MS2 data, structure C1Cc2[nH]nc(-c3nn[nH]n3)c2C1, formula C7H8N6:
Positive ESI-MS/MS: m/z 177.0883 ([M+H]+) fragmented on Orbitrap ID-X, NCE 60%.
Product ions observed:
Tall (over 30%): 53.0385,80.0493,86.0034. Medium (5 to 30%): 54.0337,66.0337,68.0242,82.0524 [C4H6N2+],121.0508.
